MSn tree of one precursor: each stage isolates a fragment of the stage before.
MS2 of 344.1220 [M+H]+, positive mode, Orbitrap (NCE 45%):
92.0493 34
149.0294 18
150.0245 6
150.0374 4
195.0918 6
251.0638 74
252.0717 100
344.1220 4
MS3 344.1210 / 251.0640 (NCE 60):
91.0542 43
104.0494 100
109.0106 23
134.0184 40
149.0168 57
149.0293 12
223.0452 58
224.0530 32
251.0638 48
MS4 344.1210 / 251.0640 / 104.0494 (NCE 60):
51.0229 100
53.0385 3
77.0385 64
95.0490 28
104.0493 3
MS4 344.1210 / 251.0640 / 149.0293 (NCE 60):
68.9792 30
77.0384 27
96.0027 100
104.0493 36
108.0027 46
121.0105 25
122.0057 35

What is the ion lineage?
C21H18N3S+, minus C6H7N gives C15H11N2S+
Molecular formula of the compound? C21H17N3S
Annotated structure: c1ccc(N=c2scc(-c3ccccc3)n2Cc2cccnc2)cc1
